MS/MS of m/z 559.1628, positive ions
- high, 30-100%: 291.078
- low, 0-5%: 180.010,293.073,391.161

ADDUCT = [2M+Na]+
FORMULA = C12H16N2O3S
PRECURSOR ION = C24H32N4NaO6S2+
SMILES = OC(=O)C1CCCN(C(=O)c2nc(C)sc2C)C1
NAME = 1-(2,5-dimethyl-1,3-thiazole-4-carbonyl)piperidine-3-carboxylic acid
INSTRUMENT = Bruker timsTOF Pro 2
COLLISION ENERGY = stepped 20/40/60 eV
CCS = 220.9
